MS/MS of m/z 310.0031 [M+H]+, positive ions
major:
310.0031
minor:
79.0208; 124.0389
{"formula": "C14H9Cl2NO3", "rdbe": "10", "smiles": "O=C(COC(=O)c1ccncc1)c1ccc(Cl)c(Cl)c1", "instrument": "Orbitrap ID-X", "collision_energy": "NCE 20%"}
